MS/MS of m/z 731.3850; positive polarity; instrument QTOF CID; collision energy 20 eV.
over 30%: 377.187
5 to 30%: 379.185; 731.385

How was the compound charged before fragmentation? [2M+Na]+. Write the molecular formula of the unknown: C18H30N2O3S. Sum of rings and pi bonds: 5.
